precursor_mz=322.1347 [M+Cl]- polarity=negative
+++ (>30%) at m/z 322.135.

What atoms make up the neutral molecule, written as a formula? C11H22BN3O5. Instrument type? Orbitrap ID-X. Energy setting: 20% (normalized).
